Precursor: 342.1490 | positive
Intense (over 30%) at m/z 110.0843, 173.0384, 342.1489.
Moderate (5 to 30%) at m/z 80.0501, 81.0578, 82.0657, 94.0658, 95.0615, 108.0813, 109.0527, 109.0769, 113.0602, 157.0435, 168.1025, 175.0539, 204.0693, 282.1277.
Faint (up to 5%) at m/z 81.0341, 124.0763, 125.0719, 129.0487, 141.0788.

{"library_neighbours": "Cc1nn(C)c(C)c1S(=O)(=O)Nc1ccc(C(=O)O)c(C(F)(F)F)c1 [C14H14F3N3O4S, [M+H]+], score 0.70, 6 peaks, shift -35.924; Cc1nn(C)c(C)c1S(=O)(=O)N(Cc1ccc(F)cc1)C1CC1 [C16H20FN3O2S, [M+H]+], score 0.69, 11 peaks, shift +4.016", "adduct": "[M+H]+", "candidate_formulas": "C10H18F3N7O3 (-1.8 ppm), C15H23N3O4S (+2.3 ppm), C10H21ClF5N5 (+3.4 ppm), C13H25FNO6P (+4.0 ppm); 54 CHNOPSFCl formulas within 10 ppm", "formula": "C15H23N3O4S", "fragments": "282.1277 C13H20N3O2S+; 175.0539 C6H11N2O2S+; 168.1025 C9H14NO2+; 157.0435 C6H9N2OS+; 113.0602 C6H9O2+; 110.0843 C6H10N2+; 109.0769 C6H9N2+; 108.0813 C7H10N+", "rdbe": "6", "groups": "ester; methoxy; sulfonamide; pyrazole", "smiles": "COC(=O)C1(N(C2CC2)S(=O)(=O)c2c(C)nn(C)c2C)CCC1", "instrument": "Bruker timsTOF Pro 2", "collision_energy": "stepped 20/40/60 eV", "ccs": "174.1"}
